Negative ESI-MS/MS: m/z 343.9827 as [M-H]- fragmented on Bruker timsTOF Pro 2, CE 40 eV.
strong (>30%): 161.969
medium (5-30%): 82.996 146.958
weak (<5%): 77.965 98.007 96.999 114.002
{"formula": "C13H12ClNO4S2", "smiles": "c1cc(S(=O)(=O)NC(CC(=O)O)c2cccc(Cl)c2)cs1"}
